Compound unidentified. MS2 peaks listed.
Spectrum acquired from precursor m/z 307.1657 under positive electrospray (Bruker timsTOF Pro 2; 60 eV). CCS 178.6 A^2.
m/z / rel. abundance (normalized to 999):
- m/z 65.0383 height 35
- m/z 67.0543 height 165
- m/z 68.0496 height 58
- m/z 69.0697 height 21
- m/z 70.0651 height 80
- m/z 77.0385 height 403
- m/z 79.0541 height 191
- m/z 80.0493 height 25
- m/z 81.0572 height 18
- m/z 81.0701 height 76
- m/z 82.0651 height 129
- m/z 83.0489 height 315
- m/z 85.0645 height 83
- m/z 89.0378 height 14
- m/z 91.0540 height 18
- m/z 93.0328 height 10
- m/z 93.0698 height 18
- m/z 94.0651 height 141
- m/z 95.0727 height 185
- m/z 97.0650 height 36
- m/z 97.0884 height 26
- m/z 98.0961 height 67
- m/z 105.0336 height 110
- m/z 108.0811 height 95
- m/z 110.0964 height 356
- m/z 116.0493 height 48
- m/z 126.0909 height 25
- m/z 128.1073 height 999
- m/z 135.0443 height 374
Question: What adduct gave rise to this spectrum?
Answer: [M+H]+
Question: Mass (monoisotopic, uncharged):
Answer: 306.1580
Question: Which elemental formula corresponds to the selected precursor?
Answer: C16H23N2O4+
Question: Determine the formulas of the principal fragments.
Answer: 135.0443 C8H7O2+; 128.1073 C7H14NO+; 110.0964 C7H12N+; 83.0489 C5H7O+; 77.0385 C6H5+
Question: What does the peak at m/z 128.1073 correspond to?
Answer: C7H14NO+
Question: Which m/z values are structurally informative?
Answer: 77.0385 = phenyl
Question: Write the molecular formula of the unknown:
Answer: C16H22N2O4
Question: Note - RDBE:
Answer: 7
Question: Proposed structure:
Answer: O=C(CN1CCC(CO)CC1)NCc1cccc2c1OCO2
Question: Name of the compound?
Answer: N-[(1,3-dioxaindan-4-yl)methyl]-2-[4-(hydroxymethyl)piperidin-1-yl]acetamide
